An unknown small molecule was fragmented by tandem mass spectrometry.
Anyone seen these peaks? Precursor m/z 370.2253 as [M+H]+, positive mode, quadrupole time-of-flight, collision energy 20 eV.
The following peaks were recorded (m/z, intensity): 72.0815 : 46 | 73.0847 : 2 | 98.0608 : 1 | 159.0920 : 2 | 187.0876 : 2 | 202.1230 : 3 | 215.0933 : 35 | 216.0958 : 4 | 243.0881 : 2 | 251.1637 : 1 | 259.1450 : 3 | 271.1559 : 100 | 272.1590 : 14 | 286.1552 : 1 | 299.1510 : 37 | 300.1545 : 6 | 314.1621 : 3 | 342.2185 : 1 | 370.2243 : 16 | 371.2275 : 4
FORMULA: C20H27N5O2
SMILES: C(Cc1ccccc1)(NC(=O)c1cn(C(C)(C)C)nn1)C(=O)N1CCCC1
NAME: 1-tert-butyl-N-[1-oxo-3-phenyl-1-(pyrrolidin-1-yl)propan-2-yl]-1H-1,2,3-triazole-4-carboxamide
